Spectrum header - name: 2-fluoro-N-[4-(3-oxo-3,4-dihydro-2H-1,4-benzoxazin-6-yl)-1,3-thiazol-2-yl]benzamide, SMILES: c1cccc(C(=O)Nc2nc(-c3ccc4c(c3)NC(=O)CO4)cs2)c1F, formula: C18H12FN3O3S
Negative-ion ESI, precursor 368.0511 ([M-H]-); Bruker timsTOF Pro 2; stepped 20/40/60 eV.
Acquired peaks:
75.0234  2 "C6H3-", 95.0296  6 "C6H4F-", 115.0308  2, 162.0017  5, 163.0312  15, 204.0121  4, 244.0182  3 "C11H6N3O2S-", 251.0284  3, 272.0131  4 "C12H6N3O3S-", 279.0231  6
299.0293  2, 305.0324  4, 306.0338  5 "C16H8N3O2S-", 320.0495  8 "C17H10N3O2S-", 326.0401  12 "C16H9FN3O2S-", 348.0442  20 "C18H10N3O3S-", 368.0522  100 "C18H11FN3O3S-"
Collision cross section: 189.8
